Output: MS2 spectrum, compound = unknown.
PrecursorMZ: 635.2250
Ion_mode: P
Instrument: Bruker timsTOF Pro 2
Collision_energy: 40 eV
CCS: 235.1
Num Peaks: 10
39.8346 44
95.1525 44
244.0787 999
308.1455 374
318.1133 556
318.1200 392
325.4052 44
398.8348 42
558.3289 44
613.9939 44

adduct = [2M+H]+
formula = C17H19NO3S
groups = carboxylic acid; amide; benzene ring; thiophene
smiles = Cc1cc(C)c(C(=O)Nc2ccc(CC(C)C(=O)O)cc2)s1
